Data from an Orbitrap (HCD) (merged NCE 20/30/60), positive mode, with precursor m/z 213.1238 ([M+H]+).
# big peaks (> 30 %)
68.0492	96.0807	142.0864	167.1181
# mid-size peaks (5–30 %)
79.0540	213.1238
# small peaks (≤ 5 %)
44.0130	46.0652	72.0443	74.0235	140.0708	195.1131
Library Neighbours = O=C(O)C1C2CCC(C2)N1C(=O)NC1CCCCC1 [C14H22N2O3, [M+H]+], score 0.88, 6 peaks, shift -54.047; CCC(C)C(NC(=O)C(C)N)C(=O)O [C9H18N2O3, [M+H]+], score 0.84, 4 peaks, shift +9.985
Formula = C10H16N2O3
Fragments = 167.1181 C9H15N2O+, 142.0864 C7H12NO2+, 140.0708 C7H10NO2+, 96.0807 C6H10N+, 79.0540 C6H7+, 68.0492 C4H6N+
Smiles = CCNC(=O)N1C2CCC(C2)C1C(=O)O
